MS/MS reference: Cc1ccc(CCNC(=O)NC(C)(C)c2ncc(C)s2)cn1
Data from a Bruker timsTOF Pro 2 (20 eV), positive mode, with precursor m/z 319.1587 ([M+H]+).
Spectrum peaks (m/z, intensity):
137.1073 = 0.07 = C8H13N2+; 140.0534 = 1.00 = C7H10NS+; 157.0798 = 0.12 = C7H13N2S+; 163.0871 = 0.10 = C9H11N2O+; 180.1139 = 0.20 = C9H14N3O+; 183.0592 = 0.08 = C8H11N2OS+; 319.1587 = 0.04 = C16H23N4OS+
CCS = 167.5
